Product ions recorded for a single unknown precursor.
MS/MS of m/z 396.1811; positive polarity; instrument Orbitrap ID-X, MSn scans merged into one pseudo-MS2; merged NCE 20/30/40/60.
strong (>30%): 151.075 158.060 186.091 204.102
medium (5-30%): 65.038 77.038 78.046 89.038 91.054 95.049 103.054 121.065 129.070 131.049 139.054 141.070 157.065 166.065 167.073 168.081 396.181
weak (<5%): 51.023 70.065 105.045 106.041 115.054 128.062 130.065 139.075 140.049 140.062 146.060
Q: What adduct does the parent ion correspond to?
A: [M+H]+
Q: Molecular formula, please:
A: C23H25NO5
Q: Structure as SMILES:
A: COc1ccc(CCC(=O)N2CCCC3(C2)OC(=O)c2ccccc23)c(OC)c1
